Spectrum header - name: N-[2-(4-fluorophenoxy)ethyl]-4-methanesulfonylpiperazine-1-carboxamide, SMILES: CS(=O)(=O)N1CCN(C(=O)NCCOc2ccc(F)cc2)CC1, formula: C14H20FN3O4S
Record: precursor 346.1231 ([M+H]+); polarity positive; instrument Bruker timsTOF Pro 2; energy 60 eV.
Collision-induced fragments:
strong (>30%): 85.076 87.092
medium (5-30%): 70.065 71.060 87.055 109.045 112.063 113.071
weak (<5%): 70.029 91.054 95.029 99.055 101.071 165.070
Collision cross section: 172.6
